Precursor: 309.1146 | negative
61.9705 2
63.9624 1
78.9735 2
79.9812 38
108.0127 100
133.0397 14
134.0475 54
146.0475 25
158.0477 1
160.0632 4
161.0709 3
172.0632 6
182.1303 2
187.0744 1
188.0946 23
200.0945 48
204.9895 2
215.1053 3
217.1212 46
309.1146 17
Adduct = [M-H]-
Neutral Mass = 310.1212
Candidate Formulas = C13H24Cl2N2O2 (+1.3 ppm), C10H12F2N10 (+1.4 ppm), C12H18N6O2S (+2.2 ppm); 20 CHNOPSFCl formulas within 5 ppm
Formula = C12H18N6O2S
Fragments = 217.1212 C10H13N6-; 200.0945 C10H10N5-; 134.0475 C5H4N5-; 108.0127 C2H6NO2S-; 79.9812 H2NO2S-
Groups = sulfonamide, piperidine, imidazole, pyrimidine
Smiles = CCS(=O)(=O)NC1CCN(c2ncnc3nc[nH]c23)CC1
Instrument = Orbitrap ID-X
Collision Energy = NCE 45
